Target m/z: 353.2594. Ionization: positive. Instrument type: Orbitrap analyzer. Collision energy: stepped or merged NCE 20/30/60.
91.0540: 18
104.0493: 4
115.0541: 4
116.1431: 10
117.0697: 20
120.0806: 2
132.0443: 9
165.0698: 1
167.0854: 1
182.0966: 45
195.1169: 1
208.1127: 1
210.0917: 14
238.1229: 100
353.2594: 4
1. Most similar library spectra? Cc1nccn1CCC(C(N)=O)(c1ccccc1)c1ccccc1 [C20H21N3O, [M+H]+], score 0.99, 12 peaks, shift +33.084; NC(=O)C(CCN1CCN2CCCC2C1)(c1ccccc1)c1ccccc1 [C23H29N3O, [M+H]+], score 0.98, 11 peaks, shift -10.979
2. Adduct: [M]+
3. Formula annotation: C23H33N2O+
4. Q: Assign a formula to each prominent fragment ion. 238.1229 C16H16NO+; 210.0917 C14H12NO+; 182.0966 C13H12N+
5. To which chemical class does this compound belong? Diphenylmethanes
6. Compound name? isopropamide
7. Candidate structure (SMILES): CC(C)[N+](C)(CCC(C(N)=O)(c1ccccc1)c1ccccc1)C(C)C
